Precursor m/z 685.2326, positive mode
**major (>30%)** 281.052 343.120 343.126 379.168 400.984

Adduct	[2M+H]+
Formula	C19H19ClN2O2
Precursor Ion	C38H39Cl2N4O4+
Instrument	Bruker timsTOF Pro 2
Collision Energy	60 eV
Ccs	241.0
